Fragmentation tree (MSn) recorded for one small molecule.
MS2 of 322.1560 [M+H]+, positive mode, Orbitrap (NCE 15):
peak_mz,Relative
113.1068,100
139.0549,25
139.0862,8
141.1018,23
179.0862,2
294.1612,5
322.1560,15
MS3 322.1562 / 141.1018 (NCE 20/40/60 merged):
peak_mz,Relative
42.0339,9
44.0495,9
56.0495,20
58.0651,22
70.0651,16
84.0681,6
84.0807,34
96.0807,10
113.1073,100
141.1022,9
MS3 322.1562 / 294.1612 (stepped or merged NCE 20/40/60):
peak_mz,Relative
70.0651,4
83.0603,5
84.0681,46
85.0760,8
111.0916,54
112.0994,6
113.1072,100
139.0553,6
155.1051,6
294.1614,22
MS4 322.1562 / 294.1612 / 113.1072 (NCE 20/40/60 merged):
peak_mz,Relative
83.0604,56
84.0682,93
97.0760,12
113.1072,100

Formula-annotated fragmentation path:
C16H21FN3O3+, minus C9H8FNO2 gives C7H13N2O+
C16H21FN3O3+, minus CO gives C15H21FN3O2+, minus C9H8FNO2 gives C6H13N2+
1. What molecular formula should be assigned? C16H20FN3O3
2. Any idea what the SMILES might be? COc1cc(F)cc(CNC(=O)N2CCN(C3CC3)C(=O)C2)c1
